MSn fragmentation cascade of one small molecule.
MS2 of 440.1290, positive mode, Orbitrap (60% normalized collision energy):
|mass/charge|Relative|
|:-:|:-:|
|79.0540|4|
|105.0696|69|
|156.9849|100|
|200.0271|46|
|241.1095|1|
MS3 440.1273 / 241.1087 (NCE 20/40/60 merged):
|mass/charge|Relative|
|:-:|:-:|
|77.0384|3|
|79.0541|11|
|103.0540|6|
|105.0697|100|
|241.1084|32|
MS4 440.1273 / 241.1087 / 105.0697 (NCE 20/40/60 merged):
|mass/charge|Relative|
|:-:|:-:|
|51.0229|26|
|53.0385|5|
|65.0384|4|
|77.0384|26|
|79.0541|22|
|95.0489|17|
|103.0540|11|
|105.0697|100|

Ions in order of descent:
C22H20ClFN5O2+, minus C9H7ClFNO gives C13H13N4O+, minus C5H4N4O gives C8H9+
{"adduct": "[M+H]+", "formula": "C22H19ClFN5O2", "smiles": "Cc1cccc(Cn2cnc3c(cnn3CCNC(=O)c3c(F)cccc3Cl)c2=O)c1"}
